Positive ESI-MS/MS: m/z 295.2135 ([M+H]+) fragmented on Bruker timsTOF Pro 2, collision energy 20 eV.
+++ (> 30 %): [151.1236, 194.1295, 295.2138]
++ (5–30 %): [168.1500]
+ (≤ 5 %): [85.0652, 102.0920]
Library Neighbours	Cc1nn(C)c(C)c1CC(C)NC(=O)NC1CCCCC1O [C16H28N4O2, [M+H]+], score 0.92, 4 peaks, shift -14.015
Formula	C15H26N4O2
Groups	urea; pyrazole
Smiles	Cc1nn(C)c(C)c1CC(C)NC(=O)NC1CCCOC1
